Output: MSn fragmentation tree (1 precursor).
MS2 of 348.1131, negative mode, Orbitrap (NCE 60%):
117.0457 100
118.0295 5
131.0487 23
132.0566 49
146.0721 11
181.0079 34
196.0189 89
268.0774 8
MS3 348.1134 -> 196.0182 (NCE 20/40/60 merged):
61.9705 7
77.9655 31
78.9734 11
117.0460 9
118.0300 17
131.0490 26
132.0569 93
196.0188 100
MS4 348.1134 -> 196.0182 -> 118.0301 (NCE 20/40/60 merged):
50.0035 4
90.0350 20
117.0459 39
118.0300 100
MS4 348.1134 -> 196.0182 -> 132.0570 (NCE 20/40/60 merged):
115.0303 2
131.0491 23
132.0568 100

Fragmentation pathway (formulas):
C15H18N5O3S- -(C8H12N2O)-> C7H6N3O2S-
Which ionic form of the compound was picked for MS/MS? [M-H]-. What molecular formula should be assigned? C15H19N5O3S. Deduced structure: CC(C)(O)CNS(=O)(=O)c1ccc(C#N)cc1NCc1ccn[nH]1.
